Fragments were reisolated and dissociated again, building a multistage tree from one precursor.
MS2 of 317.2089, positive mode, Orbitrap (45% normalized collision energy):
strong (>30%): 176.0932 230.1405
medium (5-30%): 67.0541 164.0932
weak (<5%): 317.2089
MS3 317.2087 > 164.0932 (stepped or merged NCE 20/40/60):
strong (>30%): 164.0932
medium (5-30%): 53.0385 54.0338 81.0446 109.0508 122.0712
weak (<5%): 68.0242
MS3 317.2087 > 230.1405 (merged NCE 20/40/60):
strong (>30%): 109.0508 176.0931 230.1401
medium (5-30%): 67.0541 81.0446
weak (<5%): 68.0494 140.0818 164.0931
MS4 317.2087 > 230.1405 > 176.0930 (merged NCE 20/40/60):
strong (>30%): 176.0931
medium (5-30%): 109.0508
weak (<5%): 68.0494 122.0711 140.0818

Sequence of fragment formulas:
C16H25N6O+ -(C9H15NO)-> C7H10N5+
C16H25N6O+ -(C4H9NO)-> C12H16N5+ -(C4H6)-> C8H10N5+
Adduct	[M+H]+
Formula	C16H24N6O
Smiles	Cc1nc2ncnn2c(N2CCC(N3CCC(O)C3)CC2)c1C
